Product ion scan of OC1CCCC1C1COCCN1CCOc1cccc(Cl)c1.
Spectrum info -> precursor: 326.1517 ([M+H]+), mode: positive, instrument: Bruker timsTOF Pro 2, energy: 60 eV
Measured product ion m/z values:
<pre>
77.040 [0.20] = C6H5+
85.053 [0.21] = C4H7NO+
91.055 [1.00] = C7H7+
94.066 [0.10] = C6H8N+
108.082 [0.09] = C7H10N+
111.000 [0.24] = C6H4Cl+
112.076 [0.19] = C6H10NO+
119.050 [0.13] = C8H7O+
120.057 [0.20]
122.097 [0.12] = C8H12N+
127.032 [0.09] = C7H8Cl+
155.026 [0.14] = C8H8ClO+
</pre>
CCS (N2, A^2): 177.0
